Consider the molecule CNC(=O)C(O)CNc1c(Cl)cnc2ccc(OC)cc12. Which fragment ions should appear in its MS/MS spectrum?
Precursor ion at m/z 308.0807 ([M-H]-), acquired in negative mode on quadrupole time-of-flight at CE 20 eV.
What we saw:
# Tall
308.081, 290.071, 272.104, 249.044, 215.083, 207.033
# Medium
275.046, 244.110, 221.049, 217.017, 206.025, 197.072, 192.011
# Short
241.062, 239.069, 233.048, 213.066, 212.084, 200.058, 199.051
